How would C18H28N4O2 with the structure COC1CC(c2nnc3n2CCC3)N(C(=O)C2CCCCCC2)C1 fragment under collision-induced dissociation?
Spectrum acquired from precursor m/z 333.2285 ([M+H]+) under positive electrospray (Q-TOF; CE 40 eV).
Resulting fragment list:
68.0497	3	C4H6N+
97.1015	10	C7H13+
100.0759	32	C5H10NO+
110.0715	100	C5H8N3+
209.1404	8	C10H17N4O+
333.2289	10	C18H29N4O2+
Ion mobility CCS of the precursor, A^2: 185.5
